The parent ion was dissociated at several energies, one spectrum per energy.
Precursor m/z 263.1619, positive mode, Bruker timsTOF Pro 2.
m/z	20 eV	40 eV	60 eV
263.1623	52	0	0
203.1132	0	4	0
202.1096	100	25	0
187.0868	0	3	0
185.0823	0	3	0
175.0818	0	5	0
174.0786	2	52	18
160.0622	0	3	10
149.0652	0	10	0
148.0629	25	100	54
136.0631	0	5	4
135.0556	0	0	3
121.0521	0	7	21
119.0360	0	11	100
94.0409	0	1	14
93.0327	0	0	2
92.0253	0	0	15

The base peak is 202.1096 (C10H12N5+) when the collision energy is low and 119.0360 (C5H3N4+) when it is high.
Q: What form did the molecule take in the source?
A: [M+H]+
Q: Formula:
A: C12H18N6O
Q: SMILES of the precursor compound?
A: C1CC(NCCO)CCN1c1ncnc2nc[nH]c12
